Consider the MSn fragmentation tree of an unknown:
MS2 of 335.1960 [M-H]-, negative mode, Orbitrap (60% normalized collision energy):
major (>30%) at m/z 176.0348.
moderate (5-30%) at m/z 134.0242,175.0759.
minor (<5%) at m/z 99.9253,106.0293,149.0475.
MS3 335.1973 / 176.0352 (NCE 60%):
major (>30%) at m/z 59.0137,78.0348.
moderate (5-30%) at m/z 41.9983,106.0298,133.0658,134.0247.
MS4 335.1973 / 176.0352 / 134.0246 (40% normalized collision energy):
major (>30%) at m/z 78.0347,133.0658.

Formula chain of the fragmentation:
C18H27N2O4-, minus C9H21NO gives C9H6NO3-, minus C2H2O gives C7H4NO2-
What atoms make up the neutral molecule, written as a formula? C18H28N2O4. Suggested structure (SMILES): CCCC(=O)Nc1ccc(OCC(O)CNC(C)C)c(C(C)=O)c1. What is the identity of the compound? acebutolol.
